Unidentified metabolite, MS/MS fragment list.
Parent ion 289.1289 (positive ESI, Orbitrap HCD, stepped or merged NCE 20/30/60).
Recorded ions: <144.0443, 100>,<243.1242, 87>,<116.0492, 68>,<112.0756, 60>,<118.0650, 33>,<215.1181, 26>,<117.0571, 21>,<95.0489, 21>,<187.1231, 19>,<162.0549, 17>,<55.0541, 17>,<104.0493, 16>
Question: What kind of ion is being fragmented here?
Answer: [M+H]+
Question: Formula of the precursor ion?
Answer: C14H17N4O3+
Question: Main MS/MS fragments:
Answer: 243.1242 C13H15N4O+, 112.0756 C6H10NO+, 55.0541 C4H7+
Question: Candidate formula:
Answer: C14H16N4O3
Question: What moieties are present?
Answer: carboxylic acid; amide; benzene ring
Question: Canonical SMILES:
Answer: C(=O)(NC(C(=O)O)C(C)C)c1cn(-c2ccccc2)nn1
